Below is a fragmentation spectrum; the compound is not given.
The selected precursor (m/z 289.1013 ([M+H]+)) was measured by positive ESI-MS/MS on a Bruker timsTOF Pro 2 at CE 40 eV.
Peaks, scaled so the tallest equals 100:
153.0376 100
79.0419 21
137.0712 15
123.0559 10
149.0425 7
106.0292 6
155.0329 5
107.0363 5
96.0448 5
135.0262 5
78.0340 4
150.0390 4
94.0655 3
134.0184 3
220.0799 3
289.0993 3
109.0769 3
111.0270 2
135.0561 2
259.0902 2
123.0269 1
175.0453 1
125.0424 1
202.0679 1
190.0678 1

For [M+H]+ the neutral molecule weighs 289.1013 - 1.0073 = 288.0940.
formula_candidates=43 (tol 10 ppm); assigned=C15H16N2O2S; error=+2.7 ppm; rdbe=9
Given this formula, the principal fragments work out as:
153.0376 C8H9OS+, loss of C7H8N2O
149.0425 C9H9S+, loss of C6H8N2O2
137.0712 C7H9N2O+, loss of C8H8OS
135.0262 C8H7S+, loss of C7H10N2O2
123.0559 C6H7N2O+, loss of C9H10OS
107.0363 C6H5NO+, loss of C9H12NOS
106.0292 C6H4NO+, loss of C9H13NOS
96.0448 C5H6NO+, loss of C10H11NOS
79.0419 C5H5N+, loss of C10H12NO2S
Answer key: N-({4-methyl-4H,6H,7H-thieno[3,2-c]pyran-4-yl}methyl)pyridine-4-carboxamide (C15H16N2O2S); SMILES CC1(CNC(=O)c2ccncc2)OCCc2sccc21
